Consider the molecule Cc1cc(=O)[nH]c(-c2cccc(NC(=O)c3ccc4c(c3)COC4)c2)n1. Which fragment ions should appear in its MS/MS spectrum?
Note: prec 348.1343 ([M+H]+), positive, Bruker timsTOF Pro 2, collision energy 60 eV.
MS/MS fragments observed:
**Large [> 30 %]** 91.055 119.050
**Medium [5–30 %]** 84.045 117.045 147.045
**Small [≤ 5 %]** 65.039 90.047 102.034 145.040
